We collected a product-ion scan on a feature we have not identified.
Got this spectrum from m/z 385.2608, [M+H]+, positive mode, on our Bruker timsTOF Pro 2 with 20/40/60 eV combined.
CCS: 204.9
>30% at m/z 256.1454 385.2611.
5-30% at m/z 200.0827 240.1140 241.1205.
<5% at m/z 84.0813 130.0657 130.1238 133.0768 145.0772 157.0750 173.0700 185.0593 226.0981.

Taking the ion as [M+H]+, the neutral mass is 385.2608 - 1.0073 = 384.2535 Da.
Even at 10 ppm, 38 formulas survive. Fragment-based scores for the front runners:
C22H32N4O2 +2.6 ppm, 100%
C20H31F3N4 +9.0 ppm, 95%
C18H28N10 +9.6 ppm, 96%
Since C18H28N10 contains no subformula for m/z 130.1238, and C22H32N4O2 yields C7H16NO+, the latter is preferred.
The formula C22H32N4O2 best accounts for the observed fragments, at +2.6 ppm and RDBE 9.
MS2 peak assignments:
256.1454 C15H18N3O+, loss of C7H15NO
240.1140 C14H14N3O+, loss of C8H19NO
226.0981 C13H12N3O+, loss of C9H21NO
200.0827 C11H10N3O+, loss of C11H23NO
130.1238 C7H16NO+, loss of C15H17N3O
Cleaved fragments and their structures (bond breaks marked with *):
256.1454 *C(=O)Nc1cc(C(C)(C)C)nn1-c1ccccc1C
200.0827 *C(=O)Nc1cc(*)nn1-c1ccccc1C
130.1238 *N1CCC(OCC)CC1
Candidate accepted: c1cccc(C)c1-n1nc(C(C)(C)C)cc1NC(=O)N1CCC(OCC)CC1, C22H32N4O2.
